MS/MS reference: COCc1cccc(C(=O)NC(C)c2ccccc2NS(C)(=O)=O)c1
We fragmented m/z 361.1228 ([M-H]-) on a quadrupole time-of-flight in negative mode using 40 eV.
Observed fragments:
```
76.969 : 6 = CHO2S-;
78.985 : 12 = CH3O2S-;
116.050 : 7 = C8H6N-;
118.065 : 10 = C8H8N-;
164.072 : 79 = C9H10NO2-;
170.028 : 6 = C7H8NO2S-;
196.044 : 100 = C9H10NO2S-;
361.121 : 3 = C18H21N2O4S-
```
